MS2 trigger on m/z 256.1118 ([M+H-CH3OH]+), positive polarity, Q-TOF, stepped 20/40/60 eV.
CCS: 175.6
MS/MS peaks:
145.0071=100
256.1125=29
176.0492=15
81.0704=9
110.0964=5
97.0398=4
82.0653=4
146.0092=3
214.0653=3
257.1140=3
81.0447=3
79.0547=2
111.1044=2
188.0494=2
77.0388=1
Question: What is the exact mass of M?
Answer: 287.1304
Question: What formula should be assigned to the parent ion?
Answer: C11H18N3O2S+
Question: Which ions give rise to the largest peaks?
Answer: 214.0653 C8H12N3O2S+; 176.0492 C5H10N3O2S+; 145.0071 C4H5N2O2S+; 110.0964 C7H12N+; 82.0653 C5H8N+; 81.0704 C6H9+
Question: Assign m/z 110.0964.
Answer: C7H12N+
Question: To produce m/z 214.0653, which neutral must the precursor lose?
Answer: C3H6
Question: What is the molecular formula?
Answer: C12H21N3O3S
Question: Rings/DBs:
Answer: 4
Question: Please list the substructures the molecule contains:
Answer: methoxy; sulfonamide; pyrazole
Question: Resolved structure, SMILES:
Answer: COC1CCC(N(C)S(=O)(=O)c2cnn(C)c2)CC1
